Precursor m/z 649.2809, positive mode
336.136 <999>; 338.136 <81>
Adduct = [2M+Na]+
Formula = C14H23N3O3S
Fragments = 336.136 C14H23N3NaO3S+
Instrument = Bruker timsTOF Pro 2
Collision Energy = 20 eV
Ccs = 249.8
